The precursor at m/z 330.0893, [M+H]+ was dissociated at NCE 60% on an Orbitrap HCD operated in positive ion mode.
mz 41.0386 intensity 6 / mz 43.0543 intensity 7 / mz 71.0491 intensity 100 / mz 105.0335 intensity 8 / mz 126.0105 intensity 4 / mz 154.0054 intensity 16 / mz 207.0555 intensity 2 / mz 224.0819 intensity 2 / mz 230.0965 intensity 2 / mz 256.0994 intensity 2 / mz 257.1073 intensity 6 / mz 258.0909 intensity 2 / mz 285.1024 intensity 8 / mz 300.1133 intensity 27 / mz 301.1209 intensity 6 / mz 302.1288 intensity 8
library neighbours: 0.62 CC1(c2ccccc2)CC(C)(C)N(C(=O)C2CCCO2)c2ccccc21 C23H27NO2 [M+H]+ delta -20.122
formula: C18H16ClNO3
precursor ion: C18H17ClNO3+
